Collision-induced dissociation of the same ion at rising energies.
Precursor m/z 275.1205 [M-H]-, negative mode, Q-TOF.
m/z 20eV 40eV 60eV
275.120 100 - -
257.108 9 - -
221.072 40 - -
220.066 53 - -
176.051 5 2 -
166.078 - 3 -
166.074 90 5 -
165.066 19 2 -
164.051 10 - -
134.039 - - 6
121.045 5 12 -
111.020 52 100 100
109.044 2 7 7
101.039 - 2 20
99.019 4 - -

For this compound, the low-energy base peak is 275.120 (C15H16FN2O2-) and the high-energy base peak is 111.020 (C4H3N2O2-).
{"fragments": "220.066 C11H9FN2O2-, 166.074 C8H10N2O2-, 165.066 C8H9N2O2-, 121.045 C8H6F-, 111.020 C4H3N2O2-, 101.039 C8H5-", "formula": "C15H17FN2O2", "smiles": "C=CCCC1NC(=O)C(Cc2cccc(F)c2)NC1=O"}
